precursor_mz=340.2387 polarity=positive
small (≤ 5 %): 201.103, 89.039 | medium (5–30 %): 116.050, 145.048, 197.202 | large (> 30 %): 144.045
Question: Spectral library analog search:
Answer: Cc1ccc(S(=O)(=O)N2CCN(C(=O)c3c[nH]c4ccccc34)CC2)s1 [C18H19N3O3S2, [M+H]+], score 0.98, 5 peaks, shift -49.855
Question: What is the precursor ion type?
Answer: [M+H]+
Question: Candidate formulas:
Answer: C21H29N3O (+1.1 ppm), C11H30FN9S (-4.3 ppm), C15H31F2N3O3 (-5.7 ppm); 18 CHNOPSFCl formulas within 10 ppm
Question: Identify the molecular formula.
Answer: C21H29N3O
Question: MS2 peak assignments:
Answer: 197.202 C12H25N2+, 144.045 C9H6NO+, 116.050 C8H6N+
Question: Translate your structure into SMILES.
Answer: O=C(c1ccc2cc[nH]c2c1)N1CCCN(CC2CCCCC2)CC1
Question: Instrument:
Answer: Bruker timsTOF Pro 2
Question: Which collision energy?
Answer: 40 eV
Question: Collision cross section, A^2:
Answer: 187.3
